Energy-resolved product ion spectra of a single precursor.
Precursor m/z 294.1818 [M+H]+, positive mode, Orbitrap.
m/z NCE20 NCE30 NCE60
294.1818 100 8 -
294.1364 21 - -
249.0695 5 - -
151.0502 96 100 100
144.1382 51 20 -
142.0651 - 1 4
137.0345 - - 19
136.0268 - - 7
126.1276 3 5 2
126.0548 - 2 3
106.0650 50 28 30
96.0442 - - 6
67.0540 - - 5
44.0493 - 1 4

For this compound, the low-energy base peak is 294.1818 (C15H24N3O3+) and the high-energy base peak is 151.0502 (C7H7N2O2+).
Question: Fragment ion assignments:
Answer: 151.0502 C7H7N2O2+, 144.1382 C8H18NO+, 137.0345 C6H5N2O2+, 106.0650 C7H8N+
Question: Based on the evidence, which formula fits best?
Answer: C15H23N3O3
Question: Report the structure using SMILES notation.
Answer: COc1cc(NC(=O)N2CCC(O)CC(C)(C)C2)ccn1
